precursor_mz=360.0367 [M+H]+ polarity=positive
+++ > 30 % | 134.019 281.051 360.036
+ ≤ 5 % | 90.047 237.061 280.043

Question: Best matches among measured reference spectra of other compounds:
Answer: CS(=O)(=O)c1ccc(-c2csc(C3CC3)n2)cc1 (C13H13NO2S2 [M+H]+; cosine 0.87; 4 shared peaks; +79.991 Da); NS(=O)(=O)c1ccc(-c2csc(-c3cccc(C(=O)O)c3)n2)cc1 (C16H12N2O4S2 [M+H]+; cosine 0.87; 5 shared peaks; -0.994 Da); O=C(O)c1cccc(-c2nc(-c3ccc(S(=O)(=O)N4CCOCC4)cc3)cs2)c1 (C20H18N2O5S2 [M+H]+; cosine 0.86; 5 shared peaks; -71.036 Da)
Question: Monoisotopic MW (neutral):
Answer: 359.0286
Question: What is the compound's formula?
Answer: C17H13NO4S2
Question: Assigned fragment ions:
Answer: 281.051 C16H11NO2S+; 280.043 C16H10NO2S+
Question: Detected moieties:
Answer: carboxylic acid; sulfone; benzene ring; thiazole
Question: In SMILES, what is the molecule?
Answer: CS(=O)(=O)c1ccc(-c2csc(-c3cccc(C(=O)O)c3)n2)cc1
Question: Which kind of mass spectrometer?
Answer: Bruker timsTOF Pro 2
Question: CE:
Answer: 20/40/60 eV combined
Question: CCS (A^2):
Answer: 190.8
